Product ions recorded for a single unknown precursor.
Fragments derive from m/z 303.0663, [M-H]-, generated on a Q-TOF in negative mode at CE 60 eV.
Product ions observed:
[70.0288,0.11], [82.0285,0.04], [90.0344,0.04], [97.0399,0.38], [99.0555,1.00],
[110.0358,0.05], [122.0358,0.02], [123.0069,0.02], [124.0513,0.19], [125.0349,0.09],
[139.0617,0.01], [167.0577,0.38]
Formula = C12H12N6O2S
Smiles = O=C1CN(C(=O)Nc2nnc(-c3ccccn3)s2)CCN1
